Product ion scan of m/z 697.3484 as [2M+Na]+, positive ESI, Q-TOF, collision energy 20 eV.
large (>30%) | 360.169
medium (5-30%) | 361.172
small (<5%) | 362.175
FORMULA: C20H23N3O2
PRECURSOR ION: C40H46N6NaO4+
FRAGMENTS: 360.169 C20H23N3NaO2+
